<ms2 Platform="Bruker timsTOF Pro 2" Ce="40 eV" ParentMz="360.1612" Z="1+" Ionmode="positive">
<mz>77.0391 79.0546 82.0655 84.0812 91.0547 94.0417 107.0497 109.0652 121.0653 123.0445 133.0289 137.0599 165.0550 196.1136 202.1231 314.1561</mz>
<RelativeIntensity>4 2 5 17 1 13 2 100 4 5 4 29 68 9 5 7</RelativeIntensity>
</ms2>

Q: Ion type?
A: [M+H]+
Q: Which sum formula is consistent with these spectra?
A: C20H22FNO4
Q: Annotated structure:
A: COc1cccc(C(C(=O)O)N2CCC(Oc3cccc(F)c3)CC2)c1
Q: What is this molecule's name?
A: 2-[4-(3-fluorophenoxy)piperidin-1-yl]-2-(3-methoxyphenyl)acetic acid
